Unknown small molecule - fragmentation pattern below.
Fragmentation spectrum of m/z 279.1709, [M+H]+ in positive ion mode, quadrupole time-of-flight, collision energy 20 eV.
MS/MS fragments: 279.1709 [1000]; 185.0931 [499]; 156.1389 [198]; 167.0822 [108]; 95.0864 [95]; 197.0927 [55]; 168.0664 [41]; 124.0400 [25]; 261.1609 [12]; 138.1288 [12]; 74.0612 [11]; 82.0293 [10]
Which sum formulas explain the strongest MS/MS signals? 197.0927 C9H13N2O3+; 185.0931 C8H13N2O3+; 168.0664 C8H10NO3+; 167.0822 C8H11N2O2+; 156.1389 C9H18NO+; 95.0864 C7H11+. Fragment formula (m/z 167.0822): C8H11N2O2+. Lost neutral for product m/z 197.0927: C6H10. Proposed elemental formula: C15H22N2O3. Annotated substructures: amide, morpholine. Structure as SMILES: Cc1cc(CC(=O)N2CCOC3(CCCCC3)C2)on1.
